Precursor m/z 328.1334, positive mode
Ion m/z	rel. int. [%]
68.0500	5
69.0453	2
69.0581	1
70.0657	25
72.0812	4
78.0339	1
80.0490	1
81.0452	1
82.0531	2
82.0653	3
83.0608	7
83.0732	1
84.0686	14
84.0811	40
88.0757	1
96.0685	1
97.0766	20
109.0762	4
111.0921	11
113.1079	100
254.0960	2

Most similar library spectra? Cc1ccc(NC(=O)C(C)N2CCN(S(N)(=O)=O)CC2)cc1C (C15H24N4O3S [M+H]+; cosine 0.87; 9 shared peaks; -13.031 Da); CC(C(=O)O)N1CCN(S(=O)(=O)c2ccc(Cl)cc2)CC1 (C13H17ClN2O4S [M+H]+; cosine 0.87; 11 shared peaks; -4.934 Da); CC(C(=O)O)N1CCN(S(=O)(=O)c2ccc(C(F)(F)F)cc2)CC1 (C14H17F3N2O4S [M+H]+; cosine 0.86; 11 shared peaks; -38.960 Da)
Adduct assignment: [M+H]+
What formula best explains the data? C14H21N3O4S
Annotate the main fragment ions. 113.1079 C6H13N2+; 84.0811 C5H10N+; 70.0657 C4H8N+
Molecular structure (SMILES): CCOC(=O)C(C)N1CCN(S(=O)(=O)c2cccnc2)CC1
Which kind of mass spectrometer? Bruker timsTOF Pro 2
Collision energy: 60 eV
Collision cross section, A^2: 176.2
